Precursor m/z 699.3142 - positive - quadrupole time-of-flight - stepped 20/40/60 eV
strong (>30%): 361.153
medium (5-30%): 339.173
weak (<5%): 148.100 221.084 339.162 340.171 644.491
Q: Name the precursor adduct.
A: [2M+Na]+
Q: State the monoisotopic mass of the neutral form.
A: 338.1630
Q: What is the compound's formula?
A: C20H22N2O3
Q: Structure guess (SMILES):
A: CNC(=O)C1(C(=O)Nc2cccc(OCc3cccc(C)c3)c2)CC1
